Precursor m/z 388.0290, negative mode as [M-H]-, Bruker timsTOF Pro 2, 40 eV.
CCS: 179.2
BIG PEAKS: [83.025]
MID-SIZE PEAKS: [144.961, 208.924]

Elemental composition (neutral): C15H17Cl2N3O3S. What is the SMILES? Cc1nc(C2(NS(=O)(=O)c3cc(Cl)cc(Cl)c3)CCCCC2)no1.
